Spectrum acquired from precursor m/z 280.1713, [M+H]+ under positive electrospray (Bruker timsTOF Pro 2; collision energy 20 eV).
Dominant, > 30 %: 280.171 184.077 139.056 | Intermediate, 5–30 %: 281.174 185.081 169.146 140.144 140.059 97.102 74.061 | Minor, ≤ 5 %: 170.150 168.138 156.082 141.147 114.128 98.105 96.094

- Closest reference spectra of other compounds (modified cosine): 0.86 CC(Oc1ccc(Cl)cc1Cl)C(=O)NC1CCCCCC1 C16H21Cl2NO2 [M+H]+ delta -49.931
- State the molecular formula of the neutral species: C16H22FNO2
- Seeing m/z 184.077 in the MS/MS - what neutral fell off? C7H12
- Translate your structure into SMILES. CC(Oc1ccc(F)cc1)C(=O)NC1CCCCC1C
- Identify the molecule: 2-(4-fluorophenoxy)-N-(2-methylcyclohexyl)propanamide
